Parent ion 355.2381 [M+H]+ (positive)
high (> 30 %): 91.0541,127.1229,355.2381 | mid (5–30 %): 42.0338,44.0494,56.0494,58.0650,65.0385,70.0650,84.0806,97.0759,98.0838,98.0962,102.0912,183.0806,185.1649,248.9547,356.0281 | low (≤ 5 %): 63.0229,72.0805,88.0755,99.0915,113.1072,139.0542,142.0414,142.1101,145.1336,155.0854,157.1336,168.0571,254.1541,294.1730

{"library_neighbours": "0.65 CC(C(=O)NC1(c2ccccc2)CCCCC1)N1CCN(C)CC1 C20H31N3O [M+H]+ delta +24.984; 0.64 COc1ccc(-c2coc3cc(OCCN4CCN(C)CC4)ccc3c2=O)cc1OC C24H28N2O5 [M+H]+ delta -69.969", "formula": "C22H30N2O2", "smiles": "OCCCN1CCN(CCCOc2ccccc2-c2ccccc2)CC1", "instrument": "Orbitrap ID-X, MSn scans merged into one pseudo-MS2", "collision_energy": "merged NCE 20/40/45/60"}
